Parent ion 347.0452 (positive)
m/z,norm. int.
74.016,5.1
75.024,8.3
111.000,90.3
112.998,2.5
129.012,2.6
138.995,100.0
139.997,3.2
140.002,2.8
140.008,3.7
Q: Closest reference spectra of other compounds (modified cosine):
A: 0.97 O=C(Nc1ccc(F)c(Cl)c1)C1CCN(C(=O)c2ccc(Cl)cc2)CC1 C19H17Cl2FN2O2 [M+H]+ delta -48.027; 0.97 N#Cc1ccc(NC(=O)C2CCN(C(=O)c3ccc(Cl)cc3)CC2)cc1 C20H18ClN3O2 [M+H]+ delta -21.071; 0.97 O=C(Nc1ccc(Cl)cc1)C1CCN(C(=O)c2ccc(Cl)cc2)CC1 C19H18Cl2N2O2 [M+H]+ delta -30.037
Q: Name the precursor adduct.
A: [M+H]+
Q: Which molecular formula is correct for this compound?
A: C13H15ClN2O5S
Q: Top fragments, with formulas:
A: 138.995 C7H4ClO+; 75.024 C6H3+; 74.016 C6H2+
Q: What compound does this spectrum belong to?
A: 2-[(2-chlorophenyl)formamido]-N-[(3S,4S)-4-hydroxy-1,1-dioxo-1lambda6-thiolan-3-yl]acetamide
Q: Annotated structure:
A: c1ccc(C(=O)NCC(=O)NC2CS(=O)(=O)CC2O)c(Cl)c1
Q: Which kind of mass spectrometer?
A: Bruker timsTOF Pro 2
Q: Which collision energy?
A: 60 eV
Q: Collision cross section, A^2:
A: 180.0
